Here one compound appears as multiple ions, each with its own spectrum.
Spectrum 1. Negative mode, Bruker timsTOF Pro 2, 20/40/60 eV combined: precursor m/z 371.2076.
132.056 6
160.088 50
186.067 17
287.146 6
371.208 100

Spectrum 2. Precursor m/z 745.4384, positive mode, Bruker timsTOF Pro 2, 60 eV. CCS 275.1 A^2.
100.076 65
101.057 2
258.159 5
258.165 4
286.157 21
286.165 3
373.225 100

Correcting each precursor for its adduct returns 372.2149 from 371.2076 as [M-H]-; 372.2156 from 745.4384 as [2M+H]+.
State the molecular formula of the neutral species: C20H28N4O3
Assign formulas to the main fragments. from the [2M+H]+ precursor, 373.225 C20H29N4O3+; 286.157 C16H20N3O2+; 258.159 C15H20N3O+; 100.076 C5H10NO+
Proposed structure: N#Cc1c2c(n(CC3CCCO3)c1NC(=O)CN1CCOCC1)CCCC2
